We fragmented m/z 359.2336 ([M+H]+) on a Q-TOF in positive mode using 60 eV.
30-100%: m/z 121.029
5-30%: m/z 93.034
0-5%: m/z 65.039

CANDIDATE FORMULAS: C18H31FN2O4 (-1.3 ppm), C21H30N2O3 (+1.9 ppm), C19H27FN6 (-5.0 ppm); 29 CHNOPSFCl formulas within 10 ppm
FORMULA: C21H30N2O3
PRECURSOR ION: C21H31N2O3+
GROUPS: amide; tertiary amine; benzene ring; piperazine
SMILES: CC1CN(C2CCOCC2)CCN1C(=O)c1ccc(OCC2CC2)cc1
